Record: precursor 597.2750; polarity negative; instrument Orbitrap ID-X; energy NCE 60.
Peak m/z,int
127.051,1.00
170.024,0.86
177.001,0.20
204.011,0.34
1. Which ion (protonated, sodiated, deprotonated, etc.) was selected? [M-H]-
2. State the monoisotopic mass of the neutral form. 598.2825
3. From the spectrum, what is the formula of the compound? C31H42N4O6S
4. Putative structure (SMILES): CC(C(=O)NC(C(=O)N1CCCC1c1nc(C(=O)c2cccc(O)c2)cs1)C1CCCCC1)N(C)C(=O)OC(C)(C)C
5. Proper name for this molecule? cIAP1 ligand 1
